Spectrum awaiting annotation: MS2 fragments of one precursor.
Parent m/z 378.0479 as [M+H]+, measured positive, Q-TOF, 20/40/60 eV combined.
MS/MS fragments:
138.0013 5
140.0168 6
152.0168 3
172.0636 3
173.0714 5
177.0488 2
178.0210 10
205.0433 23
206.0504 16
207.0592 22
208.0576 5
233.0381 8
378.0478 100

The [M+H]+ assignment implies a neutral mass of 378.0479 - 1.0073 = 377.0406 Da.
We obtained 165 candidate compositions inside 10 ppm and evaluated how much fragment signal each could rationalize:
C12H10F3N5O4S +0.2 ppm, 100%
C14H8FN5O7 -0.4 ppm, 100%
C17H13ClFN3O2S +1.4 ppm, 100%
Fragment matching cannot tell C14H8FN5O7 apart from C17H13ClFN3O2S; the correct formula is C17H13ClFN3O2S (+1.4 ppm, RDBE 12).
Assigned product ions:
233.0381 C11H9N2O2S+, loss of C6H5ClFN
205.0433 C10H9N2OS+, loss of C7H5ClFNO
Cleaved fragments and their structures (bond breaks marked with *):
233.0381 *C(=O)c1sc2nc3n(c(=O)c2c1C)CCC3
205.0433 *c1sc2nc3n(c(=O)c2c1C)CCC3
Hence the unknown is Cc1c(C(=O)Nc2ccc(F)c(Cl)c2)sc2nc3n(c(=O)c12)CCC3, corresponding to C17H13ClFN3O2S.
